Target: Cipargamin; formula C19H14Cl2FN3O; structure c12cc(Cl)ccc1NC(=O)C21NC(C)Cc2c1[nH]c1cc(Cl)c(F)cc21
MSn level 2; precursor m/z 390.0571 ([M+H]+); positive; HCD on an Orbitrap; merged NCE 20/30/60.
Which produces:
<mz>44.049 198.103 249.082 256.033 269.041 276.070 277.078 283.044 284.052 295.044 301.994 311.039 312.047 319.021 329.989 347.015</mz>
<intensity>100 4 7 11 8 32 4 11 34 8 5 77 36 5 2 90</intensity>
